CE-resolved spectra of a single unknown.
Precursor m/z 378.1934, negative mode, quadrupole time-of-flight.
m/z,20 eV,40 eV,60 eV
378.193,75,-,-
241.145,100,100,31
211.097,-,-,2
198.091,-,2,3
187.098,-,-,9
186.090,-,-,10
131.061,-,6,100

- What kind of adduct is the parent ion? [M-H]-
- Formula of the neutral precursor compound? C21H25N5O2
- SMILES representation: COC(=O)c1cc(CNc2cc(-c3nnc4n3CCCCC4)ccc2C)c[nH]1
